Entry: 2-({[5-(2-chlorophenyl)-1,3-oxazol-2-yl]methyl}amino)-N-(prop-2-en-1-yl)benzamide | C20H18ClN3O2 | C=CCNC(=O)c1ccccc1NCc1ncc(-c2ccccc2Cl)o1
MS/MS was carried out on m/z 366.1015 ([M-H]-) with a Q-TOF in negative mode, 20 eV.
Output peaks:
	145.0408 <9>
	178.0068 <100>
	185.0706 <2>
	187.0876 <18>
	366.1025 <11>
Collision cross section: 186.7
